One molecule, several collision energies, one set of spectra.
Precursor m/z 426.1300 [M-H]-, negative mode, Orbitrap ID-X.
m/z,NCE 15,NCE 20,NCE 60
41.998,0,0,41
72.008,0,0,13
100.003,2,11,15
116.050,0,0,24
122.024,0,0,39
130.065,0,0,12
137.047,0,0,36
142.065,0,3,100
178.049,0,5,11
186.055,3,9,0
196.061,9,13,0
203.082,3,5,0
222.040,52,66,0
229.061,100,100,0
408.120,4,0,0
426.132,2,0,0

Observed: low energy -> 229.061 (C12H9N2O3-) base peak; high energy -> 142.065 (C10H8N-) base peak.
Anyone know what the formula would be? C21H21N3O7. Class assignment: Organic acids and derivatives / Carboxylic acids and derivatives. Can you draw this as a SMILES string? COc1cc(NC(=O)NC(Cc2c[nH]c3ccccc23)C(=O)O)c(C(=O)O)cc1OC.
